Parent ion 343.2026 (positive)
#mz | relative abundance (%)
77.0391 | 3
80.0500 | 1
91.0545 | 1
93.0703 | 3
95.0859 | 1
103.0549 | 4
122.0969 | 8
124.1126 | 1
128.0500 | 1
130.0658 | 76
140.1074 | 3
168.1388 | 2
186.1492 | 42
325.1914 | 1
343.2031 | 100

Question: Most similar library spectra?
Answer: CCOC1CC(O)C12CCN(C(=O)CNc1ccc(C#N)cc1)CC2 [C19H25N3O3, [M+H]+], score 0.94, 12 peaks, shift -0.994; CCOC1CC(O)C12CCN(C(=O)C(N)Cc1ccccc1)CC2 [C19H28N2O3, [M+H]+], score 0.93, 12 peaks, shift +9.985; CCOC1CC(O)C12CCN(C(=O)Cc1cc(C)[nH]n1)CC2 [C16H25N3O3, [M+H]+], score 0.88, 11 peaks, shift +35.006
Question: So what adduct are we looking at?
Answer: [M+H]+
Question: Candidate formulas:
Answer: C17H27FN2O4 (-0.5 ppm), C20H26N2O3 (+2.9 ppm), C14H28F2N2O5 (-3.8 ppm), C15H32F2N2S2 (-6.4 ppm); 39 CHNOPSFCl formulas within 10 ppm
Question: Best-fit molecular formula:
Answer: C20H26N2O3
Question: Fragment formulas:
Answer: 186.1492 C10H20NO2+; 140.1074 C8H14NO+; 130.0658 C9H8N+; 122.0969 C8H12N+; 93.0703 C7H9+; 77.0391 C6H5+
Question: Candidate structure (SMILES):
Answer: CCOC1CC(O)C12CCN(C(=O)Cc1c[nH]c3ccccc13)CC2
Question: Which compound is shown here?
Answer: 1-{1-ethoxy-3-hydroxy-7-azaspiro[3.5]nonan-7-yl}-2-(1H-indol-3-yl)ethan-1-one
Question: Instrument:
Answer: Bruker timsTOF Pro 2
Question: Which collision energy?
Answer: 20/40/60 eV combined
Question: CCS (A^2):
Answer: 186.1
